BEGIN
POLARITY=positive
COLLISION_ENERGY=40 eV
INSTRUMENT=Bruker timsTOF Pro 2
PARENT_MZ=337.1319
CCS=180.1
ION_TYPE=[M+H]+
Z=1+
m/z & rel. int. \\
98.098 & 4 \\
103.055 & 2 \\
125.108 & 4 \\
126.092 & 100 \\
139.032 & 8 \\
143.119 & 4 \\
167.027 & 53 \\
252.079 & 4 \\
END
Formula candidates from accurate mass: C10H20F4N4O2S (+0.9 ppm), C17H21ClN2O3 (+1.6 ppm), C12H21ClF4N2O2 (+5.5 ppm), C10H20N6O5S (+9.0 ppm); 66 CHNOPSFCl formulas within 10 ppm. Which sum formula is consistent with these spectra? C17H21ClN2O3. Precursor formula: C17H22ClN2O3+. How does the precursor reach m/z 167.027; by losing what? C8H14N2O2. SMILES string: CC(CN1CCCC1=O)NC(=O)Cc1cc(Cl)cc2c1OCC2.
